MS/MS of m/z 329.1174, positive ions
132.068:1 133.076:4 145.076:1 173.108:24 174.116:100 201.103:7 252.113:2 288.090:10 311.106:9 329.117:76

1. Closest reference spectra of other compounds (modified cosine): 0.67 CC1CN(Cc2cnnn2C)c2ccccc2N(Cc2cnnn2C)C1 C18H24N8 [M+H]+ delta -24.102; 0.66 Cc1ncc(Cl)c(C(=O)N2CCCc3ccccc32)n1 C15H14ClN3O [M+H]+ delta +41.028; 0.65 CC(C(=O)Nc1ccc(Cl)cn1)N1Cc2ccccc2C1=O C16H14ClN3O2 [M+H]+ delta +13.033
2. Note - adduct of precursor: [M+H]+
3. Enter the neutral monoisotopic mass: 328.1091
4. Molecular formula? C17H17ClN4O
5. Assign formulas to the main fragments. 311.106 C17H16ClN4+; 201.103 C12H13N2O+; 174.116 C11H14N2+; 173.108 C11H13N2+; 133.076 C8H9N2+
6. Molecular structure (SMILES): Cc1ncc(Cl)c(C(=O)N2CCN(C3CC3)c3ccccc32)n1
7. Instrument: Bruker timsTOF Pro 2
8. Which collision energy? 20 eV
9. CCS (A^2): 172.2
